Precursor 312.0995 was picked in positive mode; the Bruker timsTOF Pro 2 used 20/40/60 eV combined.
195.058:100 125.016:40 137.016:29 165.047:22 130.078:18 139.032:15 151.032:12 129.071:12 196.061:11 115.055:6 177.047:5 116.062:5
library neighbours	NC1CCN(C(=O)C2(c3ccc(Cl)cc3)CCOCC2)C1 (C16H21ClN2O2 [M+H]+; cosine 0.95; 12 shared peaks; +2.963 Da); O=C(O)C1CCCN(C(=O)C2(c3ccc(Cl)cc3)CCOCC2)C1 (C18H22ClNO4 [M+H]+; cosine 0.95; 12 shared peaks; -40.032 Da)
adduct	[M+H]+
neutral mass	311.0924
formula	C15H18ClNO4
fragments	195.058 C11H12ClO+, 165.047 C10H10Cl+, 137.016 C8H6Cl+, 130.078 C10H10+, 125.016 C7H6Cl+
smiles	CN(CC(=O)O)C(=O)C1(c2ccc(Cl)cc2)CCOCC1
name	2-{1-[4-(4-chlorophenyl)oxan-4-yl]-N-methylformamido}acetic acid
